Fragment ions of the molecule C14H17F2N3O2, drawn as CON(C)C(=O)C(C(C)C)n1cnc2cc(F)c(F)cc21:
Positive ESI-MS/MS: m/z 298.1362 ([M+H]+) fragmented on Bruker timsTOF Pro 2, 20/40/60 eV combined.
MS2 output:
{83.049, 61} C5H7O+
{88.040, 29} C3H6NO2+
{101.020, 43}
{102.092, 103} C5H12NO+
{128.031, 103}
{144.103, 89} C7H14NO2+
{154.034, 72} C7H4F2N2+
{155.042, 582} C7H5F2N2+
{167.042, 127} C8H5F2N2+
{168.050, 179} C8H6F2N2+
{195.037, 25} C9H5F2N2O+
{195.074, 400} C10H9F2N2+
{209.089, 45} C11H11F2N2+
{210.096, 46} C11H12F2N2+
{225.072, 75}
{283.113, 34} C13H15F2N3O2+
{298.137, 1000} C14H18F2N3O2+
Ion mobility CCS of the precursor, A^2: 163.4
